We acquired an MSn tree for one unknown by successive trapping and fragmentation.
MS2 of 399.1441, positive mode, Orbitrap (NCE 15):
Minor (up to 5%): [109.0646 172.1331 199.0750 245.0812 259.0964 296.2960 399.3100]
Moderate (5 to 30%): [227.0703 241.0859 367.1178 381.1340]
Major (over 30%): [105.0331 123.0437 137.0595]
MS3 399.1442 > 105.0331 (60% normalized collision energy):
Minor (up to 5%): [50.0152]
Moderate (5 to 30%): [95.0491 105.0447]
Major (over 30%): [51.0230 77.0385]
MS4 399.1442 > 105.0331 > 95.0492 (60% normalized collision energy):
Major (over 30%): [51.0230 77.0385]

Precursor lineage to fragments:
C22H23O7+ -(C15H18O6)-> C7H5O+
1. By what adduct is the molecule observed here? [M+H]+
2. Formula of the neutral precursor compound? C22H22O7
3. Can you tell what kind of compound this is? Benzenoids > Benzene and substituted derivatives > Benzoic acids and derivatives
4. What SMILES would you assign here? COC1C=C(COC(=O)c2ccccc2)C(O)C(OC(=O)c2ccccc2)C1O
